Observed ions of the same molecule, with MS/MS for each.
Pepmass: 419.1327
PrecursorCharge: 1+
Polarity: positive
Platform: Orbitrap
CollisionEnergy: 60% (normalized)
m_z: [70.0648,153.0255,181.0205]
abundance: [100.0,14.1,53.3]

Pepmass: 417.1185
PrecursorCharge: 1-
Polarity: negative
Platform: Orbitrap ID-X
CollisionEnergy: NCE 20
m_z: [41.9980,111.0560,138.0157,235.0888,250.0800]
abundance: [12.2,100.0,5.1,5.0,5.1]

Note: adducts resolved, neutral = 418.1254 from 419.1327 as [M+H]+, 418.1258 from 417.1185 as [M-H]-.
FORMULA: C20H17F3N4O3
FRAGMENTS: from the [M+H]+ precursor, 181.0205 C8H3F2N2O+; 153.0255 C7H3F2N2+; 70.0648 C4H8N+
SMILES: COc1ccc(NC(=O)N2CCCC2c2nc(-c3ccc(F)cc3F)no2)cc1F
